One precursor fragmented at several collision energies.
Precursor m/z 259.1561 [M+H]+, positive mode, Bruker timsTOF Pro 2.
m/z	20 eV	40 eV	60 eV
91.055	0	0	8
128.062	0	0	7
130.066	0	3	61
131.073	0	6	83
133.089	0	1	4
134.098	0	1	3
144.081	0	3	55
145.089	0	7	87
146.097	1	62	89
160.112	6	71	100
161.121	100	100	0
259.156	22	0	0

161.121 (C11H15N+) rules the low-energy spectrum, and 160.112 (C11H14N+) rules the high-energy one.
Question: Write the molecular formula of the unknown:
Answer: C14H18N4O
Question: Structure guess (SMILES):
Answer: Cc1ccc2c(c1C)N(Cc1nc(=O)[nH][nH]1)CCC2
Question: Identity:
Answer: 5-[(7,8-dimethyl-1,2,3,4-tetrahydroquinolin-1-yl)methyl]-2,3-dihydro-1H-1,2,4-triazol-3-one
